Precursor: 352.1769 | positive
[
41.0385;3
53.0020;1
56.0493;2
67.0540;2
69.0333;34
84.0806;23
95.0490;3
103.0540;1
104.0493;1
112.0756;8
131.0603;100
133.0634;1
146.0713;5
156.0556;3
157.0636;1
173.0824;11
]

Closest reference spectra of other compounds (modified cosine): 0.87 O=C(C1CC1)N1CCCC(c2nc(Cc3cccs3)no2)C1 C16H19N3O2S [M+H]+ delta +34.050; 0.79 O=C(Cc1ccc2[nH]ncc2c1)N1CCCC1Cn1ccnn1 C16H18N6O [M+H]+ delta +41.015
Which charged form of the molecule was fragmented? [M+H]+
Which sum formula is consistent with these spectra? C19H21N5O2
What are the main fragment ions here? 173.0824 C9H9N4+; 146.0713 C8H8N3+; 131.0603 C8H7N2+; 112.0756 C6H10NO+; 84.0806 C5H10N+; 69.0333 C4H5O+
Elucidated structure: O=C(C1CC1)N1CCCC(c2nc(Cc3ccc4[nH]ncc4c3)no2)C1
Which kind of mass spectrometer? Orbitrap ID-X
Energy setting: 60% (normalized)
